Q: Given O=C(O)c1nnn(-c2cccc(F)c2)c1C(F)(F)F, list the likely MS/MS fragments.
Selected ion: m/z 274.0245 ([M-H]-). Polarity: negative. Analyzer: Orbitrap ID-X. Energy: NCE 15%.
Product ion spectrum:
{"peak_list": [[160.0197,5],[162.0153,77],[180.0259,2],[182.0215,35],[202.0276,100],[230.0338,34,"C9H4F4N3-"]]}
